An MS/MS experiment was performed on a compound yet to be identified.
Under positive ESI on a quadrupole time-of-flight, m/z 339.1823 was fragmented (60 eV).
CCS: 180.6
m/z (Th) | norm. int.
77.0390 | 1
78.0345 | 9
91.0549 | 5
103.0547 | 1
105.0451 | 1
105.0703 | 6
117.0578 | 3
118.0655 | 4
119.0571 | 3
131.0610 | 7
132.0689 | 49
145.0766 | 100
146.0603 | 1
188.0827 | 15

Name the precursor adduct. [M+H]+
Give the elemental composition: C19H22N4O2
Substructures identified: methoxy; urea; benzene ring; pyridine; imidazole
Molecular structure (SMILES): COCc1ccccc1CNC(=O)NCCc1cn2ccccc2n1
